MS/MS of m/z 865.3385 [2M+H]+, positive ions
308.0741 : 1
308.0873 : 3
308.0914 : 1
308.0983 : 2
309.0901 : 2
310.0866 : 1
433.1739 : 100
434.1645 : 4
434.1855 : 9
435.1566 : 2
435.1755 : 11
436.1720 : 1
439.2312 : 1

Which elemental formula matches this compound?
C21H28N4O2S2
Proposed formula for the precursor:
C42H57N8O4S4+
Resolved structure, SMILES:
Cc1nc(-c2cc3c(s2)CCN(C(=O)CCNC(=O)NC2CCCCC2)C3)cs1
Which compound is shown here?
1-cyclohexyl-3-{3-[2-(2-methyl-1,3-thiazol-4-yl)-4H,5H,6H,7H-thieno[3,2-c]pyridin-5-yl]-3-oxopropyl}urea
Instrument:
Bruker timsTOF Pro 2
Which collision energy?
20 eV
Collision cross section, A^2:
286.6
